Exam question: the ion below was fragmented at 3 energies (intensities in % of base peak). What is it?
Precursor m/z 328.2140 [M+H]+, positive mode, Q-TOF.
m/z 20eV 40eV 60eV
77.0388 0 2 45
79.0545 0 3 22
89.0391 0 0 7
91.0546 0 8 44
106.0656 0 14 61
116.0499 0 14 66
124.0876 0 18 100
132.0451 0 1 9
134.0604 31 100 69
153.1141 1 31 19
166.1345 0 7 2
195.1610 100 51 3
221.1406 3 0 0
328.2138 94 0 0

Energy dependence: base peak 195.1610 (C10H19N4+) at low CE -> 124.0876 (C6H10N3+) at high CE.
What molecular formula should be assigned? C18H25N5O. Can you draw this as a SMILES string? CNc1ccccc1C(=O)N1CCCC(c2nncn2C(C)C)C1.
